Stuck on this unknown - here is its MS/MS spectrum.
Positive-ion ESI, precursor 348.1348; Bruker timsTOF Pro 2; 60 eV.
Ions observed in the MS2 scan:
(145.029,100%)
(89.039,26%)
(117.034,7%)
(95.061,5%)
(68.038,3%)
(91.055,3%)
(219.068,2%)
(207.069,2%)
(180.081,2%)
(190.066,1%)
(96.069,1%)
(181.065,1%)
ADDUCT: [M+H]+
NEUTRAL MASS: 347.1270
PRECURSOR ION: C20H18N3O3+
FORMULA: C20H17N3O3
RDBE: 14
SMILES: O=C(Nc1cccc(OCCn2ccnc2)c1)c1coc2ccccc12
NAME: N-{3-[2-(1H-imidazol-1-yl)ethoxy]phenyl}-1-benzofuran-3-carboxamide
